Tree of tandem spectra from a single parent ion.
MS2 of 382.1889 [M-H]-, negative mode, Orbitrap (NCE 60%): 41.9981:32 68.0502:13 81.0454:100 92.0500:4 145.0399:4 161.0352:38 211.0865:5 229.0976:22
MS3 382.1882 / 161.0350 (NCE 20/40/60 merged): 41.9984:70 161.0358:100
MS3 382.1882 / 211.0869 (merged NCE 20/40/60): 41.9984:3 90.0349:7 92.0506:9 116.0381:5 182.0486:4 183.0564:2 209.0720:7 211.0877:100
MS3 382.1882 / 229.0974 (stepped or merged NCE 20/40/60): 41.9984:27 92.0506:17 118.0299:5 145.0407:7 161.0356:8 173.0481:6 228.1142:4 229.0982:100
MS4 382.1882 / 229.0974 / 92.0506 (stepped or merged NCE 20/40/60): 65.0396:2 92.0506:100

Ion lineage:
C20H24N5O3-, minus C12H19N3O gives C8H5N2O2-
C20H24N5O3-, minus C7H13N3O2 gives C13H11N2O-
C20H24N5O3-, minus C7H11N3O gives C13H13N2O2-, minus C7H7NO2 gives C6H6N-
- Formula: C20H25N5O3
- Deduced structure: CCn1nc(C)cc1C(=O)Nc1ccccc1C(=O)N1CCC(C(N)=O)CC1
